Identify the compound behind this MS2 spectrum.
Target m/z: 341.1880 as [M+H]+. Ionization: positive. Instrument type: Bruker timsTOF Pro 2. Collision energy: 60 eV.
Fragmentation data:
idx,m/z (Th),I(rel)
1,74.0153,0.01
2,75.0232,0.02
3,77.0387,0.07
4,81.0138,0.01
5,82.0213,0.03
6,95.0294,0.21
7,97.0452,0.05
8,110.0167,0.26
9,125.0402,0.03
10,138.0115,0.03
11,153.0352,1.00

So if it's [M+H]+, the molecule itself is 341.1880 - 1.0073 = 340.1807 Da.
Of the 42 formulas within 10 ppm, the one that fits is C17H25FN2O4 (+2.6 ppm, RDBE 6).
Product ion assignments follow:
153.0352 C8H6FO2+, loss of C9H20N2O2
138.0115 C7H3FO2+, loss of C10H23N2O2
125.0402 C7H6FO+, loss of C10H20N2O3
110.0167 C6H3FO+, loss of C11H23N2O3
97.0452 C6H6F+, loss of C11H20N2O4
95.0294 C6H4F+, loss of C11H22N2O4
77.0387 C6H5+, loss of C11H21FN2O4; phenyl
Structural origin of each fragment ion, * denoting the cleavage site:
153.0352 *C(=O)c1ccc(OC)cc1F
138.0115 *Oc1ccc(C(*)=O)c(F)c1
125.0402 *c1ccc(OC)cc1F
110.0167 *Oc1ccc(*)c(F)c1
Identified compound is 1-ethoxy-3-[4-(2-fluoro-4-methoxybenzoyl)piperazin-1-yl]propan-2-ol; C17H25FN2O4; c1(F)cc(OC)ccc1C(=O)N1CCN(CC(O)COCC)CC1
